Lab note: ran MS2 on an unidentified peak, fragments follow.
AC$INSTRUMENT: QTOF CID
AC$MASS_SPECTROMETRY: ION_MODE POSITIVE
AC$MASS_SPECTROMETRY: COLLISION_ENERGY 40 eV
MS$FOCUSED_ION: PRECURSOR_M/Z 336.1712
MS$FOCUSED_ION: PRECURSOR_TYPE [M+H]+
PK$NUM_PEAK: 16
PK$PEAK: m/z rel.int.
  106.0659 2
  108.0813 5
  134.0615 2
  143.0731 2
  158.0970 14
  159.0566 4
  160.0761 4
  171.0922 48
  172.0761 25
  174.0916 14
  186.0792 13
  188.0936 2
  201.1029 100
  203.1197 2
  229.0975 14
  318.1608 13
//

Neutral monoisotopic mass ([M+H]+): 336.1712 - 1.0073 = 335.1639 Da
Entry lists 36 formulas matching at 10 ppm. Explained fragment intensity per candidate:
C20H21N3O2 +1.6 ppm, 96%
C17H22FN3O3 -1.8 ppm, 94%
C10H19F2N9O2 +2.8 ppm, 97%
C17H25N3O2S -8.4 ppm, 91%
Result: C20H21N3O2 (+1.6 ppm, RDBE 12). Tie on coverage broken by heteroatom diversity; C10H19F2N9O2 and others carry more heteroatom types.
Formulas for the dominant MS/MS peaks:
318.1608 C20H20N3O+, loss of water (H2O)
229.0975 C13H13N2O2+, loss of C7H9N
201.1029 C12H13N2O+, loss of C8H9NO
186.0792 C11H10N2O+, loss of C9H12NO
172.0761 C11H10NO+, loss of C9H12N2O
171.0922 C11H11N2+, loss of C9H11NO2
108.0813 C7H10N+, loss of C13H12N2O2
Substructure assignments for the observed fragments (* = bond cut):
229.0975 *C(=O)Cc1nc2ccc(C(C)C)cc2c(=O)[nH]1
201.1029 *Cc1nc2ccc(C(C)C)cc2c(=O)[nH]1
186.0792 *c1nc2ccc(C(C)C)cc2c(=O)[nH]1
108.0813 *Nc1ccc(C)cc1
Result: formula C20H21N3O2, SMILES c1cc(C)ccc1NC(=O)Cc1nc2ccc(C(C)C)cc2c(=O)[nH]1
